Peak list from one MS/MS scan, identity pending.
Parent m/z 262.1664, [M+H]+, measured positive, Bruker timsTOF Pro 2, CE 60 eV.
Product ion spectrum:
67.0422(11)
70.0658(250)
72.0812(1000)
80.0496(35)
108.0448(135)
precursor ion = C13H20N5O+
fragments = 108.0448 C6H6NO+; 80.0496 C5H6N+; 72.0812 C4H10N+; 70.0658 C4H8N+
formula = C13H19N5O
groups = amide, tertiary amine, pyrazole
name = N-{1-[2-(dimethylamino)ethyl]-1H-pyrazol-4-yl}-1-methyl-1H-pyrrole-2-carboxamide
smiles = c1c(NC(=O)c2cccn2C)cnn1CCN(C)C
